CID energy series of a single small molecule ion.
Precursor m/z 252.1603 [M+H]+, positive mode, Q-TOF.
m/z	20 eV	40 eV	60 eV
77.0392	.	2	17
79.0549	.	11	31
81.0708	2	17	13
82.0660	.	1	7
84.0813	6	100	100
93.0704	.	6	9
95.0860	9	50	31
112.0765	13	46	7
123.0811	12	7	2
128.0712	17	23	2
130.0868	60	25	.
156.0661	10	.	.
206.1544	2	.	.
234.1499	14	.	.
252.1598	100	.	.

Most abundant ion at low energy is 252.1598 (C14H22NO3+); at high energy it is 84.0813 (C5H10N+).
1. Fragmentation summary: 234.1499 C14H20NO2+, 156.0661 C7H10NO3+, 130.0868 C6H12NO2+, 128.0712 C6H10NO2+, 123.0811 C8H11O+, 112.0765 C6H10NO+, 95.0860 C7H11+, 84.0813 C5H10N+
2. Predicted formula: C14H21NO3
3. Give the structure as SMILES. O=C(O)C1CCCN(C(=O)CC2=CCCCC2)C1
4. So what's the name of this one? 1-[2-(cyclohex-1-en-1-yl)acetyl]piperidine-3-carboxylic acid
